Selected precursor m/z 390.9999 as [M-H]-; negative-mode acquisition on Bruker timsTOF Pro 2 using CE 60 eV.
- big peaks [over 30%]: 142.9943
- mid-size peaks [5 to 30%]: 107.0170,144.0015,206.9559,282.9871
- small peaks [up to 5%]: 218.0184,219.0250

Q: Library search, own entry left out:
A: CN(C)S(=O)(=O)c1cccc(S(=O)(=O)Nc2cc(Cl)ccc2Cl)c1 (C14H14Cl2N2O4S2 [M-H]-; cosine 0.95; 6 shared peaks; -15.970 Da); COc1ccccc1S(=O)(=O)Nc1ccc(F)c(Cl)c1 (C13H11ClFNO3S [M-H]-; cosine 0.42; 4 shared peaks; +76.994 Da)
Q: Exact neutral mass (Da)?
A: 392.0068
Q: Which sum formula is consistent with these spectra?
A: C14H14ClFN2O4S2
Q: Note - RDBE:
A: 8
Q: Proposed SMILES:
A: CN(C)S(=O)(=O)c1cccc(S(=O)(=O)Nc2ccc(F)cc2Cl)c1
